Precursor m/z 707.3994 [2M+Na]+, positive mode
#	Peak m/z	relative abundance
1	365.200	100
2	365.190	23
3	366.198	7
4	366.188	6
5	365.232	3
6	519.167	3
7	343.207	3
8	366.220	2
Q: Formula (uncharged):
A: C19H26N4O2
Q: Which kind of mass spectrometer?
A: Bruker timsTOF Pro 2
Q: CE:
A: 20 eV
Q: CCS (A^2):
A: 264.4
